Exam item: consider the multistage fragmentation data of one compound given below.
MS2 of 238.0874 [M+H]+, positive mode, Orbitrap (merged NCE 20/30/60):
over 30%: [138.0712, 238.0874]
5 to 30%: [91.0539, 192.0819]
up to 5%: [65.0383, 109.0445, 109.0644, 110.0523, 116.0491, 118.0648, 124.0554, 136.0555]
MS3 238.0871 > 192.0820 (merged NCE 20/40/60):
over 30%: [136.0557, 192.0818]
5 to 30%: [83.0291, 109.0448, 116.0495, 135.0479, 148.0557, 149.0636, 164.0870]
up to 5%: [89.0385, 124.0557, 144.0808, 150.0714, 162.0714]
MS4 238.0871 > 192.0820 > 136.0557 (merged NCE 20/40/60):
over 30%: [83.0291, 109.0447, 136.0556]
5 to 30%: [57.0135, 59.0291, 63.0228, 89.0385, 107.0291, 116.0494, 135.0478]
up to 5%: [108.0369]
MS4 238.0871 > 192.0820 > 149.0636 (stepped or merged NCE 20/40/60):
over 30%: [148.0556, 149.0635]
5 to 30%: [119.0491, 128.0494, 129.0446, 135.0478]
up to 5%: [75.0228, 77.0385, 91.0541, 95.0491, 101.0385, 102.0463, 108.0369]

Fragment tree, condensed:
C12H13FNO3+ -(CH2O2)-> C11H11FNO+ -(C3H4O)-> C8H7FN+
C12H13FNO3+ -(CH2O2)-> C11H11FNO+ -(C2H3O)-> C9H8FN+
- Based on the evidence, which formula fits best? C12H12FNO3
- Inferred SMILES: Cc1ccc(N2CC(C(=O)O)CC2=O)c(F)c1
